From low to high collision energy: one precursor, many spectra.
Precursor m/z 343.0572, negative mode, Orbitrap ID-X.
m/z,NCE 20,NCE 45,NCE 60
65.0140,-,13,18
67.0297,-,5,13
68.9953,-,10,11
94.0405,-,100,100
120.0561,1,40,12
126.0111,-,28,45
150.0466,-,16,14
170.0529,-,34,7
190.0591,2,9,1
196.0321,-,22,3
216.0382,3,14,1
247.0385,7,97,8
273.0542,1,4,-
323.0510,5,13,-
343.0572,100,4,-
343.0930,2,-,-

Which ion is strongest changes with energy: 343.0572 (C14H11ClF3N4O-) at the low end, 94.0405 (C4H4N3-) at the high end.
{"adduct": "[M-H]-", "formula": "C14H12ClF3N4O", "smiles": "O=C(Nc1ccc(Cl)cc1)c1cnn2c1NCCC2C(F)(F)F", "name": "N-(4-chlorophenyl)-7-(trifluoromethyl)-4H,5H,6H,7H-pyrazolo[1,5-a]pyrimidine-3-carboxamide"}
